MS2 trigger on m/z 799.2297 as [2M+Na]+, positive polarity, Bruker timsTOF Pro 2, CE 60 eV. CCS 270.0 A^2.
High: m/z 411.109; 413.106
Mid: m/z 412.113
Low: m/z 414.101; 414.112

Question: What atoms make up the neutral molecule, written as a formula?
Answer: C20H21ClN2O4
